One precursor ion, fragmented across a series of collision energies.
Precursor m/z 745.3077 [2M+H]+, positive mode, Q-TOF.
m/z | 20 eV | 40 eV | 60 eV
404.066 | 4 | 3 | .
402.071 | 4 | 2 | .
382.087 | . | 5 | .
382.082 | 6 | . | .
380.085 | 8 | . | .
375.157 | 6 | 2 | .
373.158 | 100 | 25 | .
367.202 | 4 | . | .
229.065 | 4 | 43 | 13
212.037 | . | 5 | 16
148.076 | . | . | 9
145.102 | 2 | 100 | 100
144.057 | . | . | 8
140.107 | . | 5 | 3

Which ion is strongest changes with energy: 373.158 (C20H25N2O3S+) at the low end, 145.102 (C11H13+) at the high end.
Label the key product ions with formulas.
373.158 C20H25N2O3S+; 212.037 C9H10NO3S+; 145.102 C11H13+
Which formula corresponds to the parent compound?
C20H24N2O3S
SMILES:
Cc1cc(S(N)(=O)=O)cc(C(=O)NC2CC(C)(C)c3ccccc32)c1C
